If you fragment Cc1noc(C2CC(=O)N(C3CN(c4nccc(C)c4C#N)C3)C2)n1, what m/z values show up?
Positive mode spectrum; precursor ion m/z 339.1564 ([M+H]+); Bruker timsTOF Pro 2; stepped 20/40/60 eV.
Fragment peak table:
339.157 / 100, 172.088 / 70, 146.072 / 25, 117.045 / 13, 119.061 / 6, 122.061 / 5, 90.034 / 5, 171.079 / 5, 157.065 / 4, 237.114 / 4, 94.066 / 3, 92.050 / 3
CCS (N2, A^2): 171.9
